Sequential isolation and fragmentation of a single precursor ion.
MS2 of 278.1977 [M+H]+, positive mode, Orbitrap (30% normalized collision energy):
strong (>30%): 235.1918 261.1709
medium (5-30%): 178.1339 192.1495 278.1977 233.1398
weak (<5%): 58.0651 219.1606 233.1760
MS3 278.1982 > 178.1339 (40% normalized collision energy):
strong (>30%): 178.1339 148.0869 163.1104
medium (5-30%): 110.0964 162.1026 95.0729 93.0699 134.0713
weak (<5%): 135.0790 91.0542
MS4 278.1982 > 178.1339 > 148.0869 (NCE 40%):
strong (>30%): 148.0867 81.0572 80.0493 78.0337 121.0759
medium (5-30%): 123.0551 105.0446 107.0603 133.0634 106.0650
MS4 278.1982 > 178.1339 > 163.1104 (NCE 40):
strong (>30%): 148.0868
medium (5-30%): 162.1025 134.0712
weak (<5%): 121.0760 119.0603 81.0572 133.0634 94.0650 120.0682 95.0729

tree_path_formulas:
C14H24N5O+ -(C4H8N2O)-> C10H16N3+ -(C2H6)-> C8H10N3+
C14H24N5O+ -(C4H8N2O)-> C10H16N3+ -(CH3)-> C9H13N3+
Formula: C14H23N5O
Smiles: CC(C)(C)c1ccnc(N2CCCN(C(N)=O)CC2)n1
Name: 4-(4-tert-butylpyrimidin-2-yl)-1,4-diazepane-1-carboxamide
